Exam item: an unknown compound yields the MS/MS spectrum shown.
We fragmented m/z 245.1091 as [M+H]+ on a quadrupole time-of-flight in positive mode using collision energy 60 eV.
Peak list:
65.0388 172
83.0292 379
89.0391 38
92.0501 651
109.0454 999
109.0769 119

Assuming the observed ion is [M+H]+, M is 245.1091 - 1.0073 = 244.1018 Da.
Accurate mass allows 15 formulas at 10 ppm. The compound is C14H13FN2O (+2.6 ppm, 9 rings plus double bonds).
Breaking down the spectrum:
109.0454 C7H6F+, loss of C7H8N2O; fluorobenzyl
89.0391 C7H5+, loss of C7H9FN2O
The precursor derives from 2-(2-fluorophenyl)-N-(5-methylpyridin-2-yl)acetamide (C14H13FN2O), SMILES Cc1ccc(NC(=O)Cc2ccccc2F)nc1.
Be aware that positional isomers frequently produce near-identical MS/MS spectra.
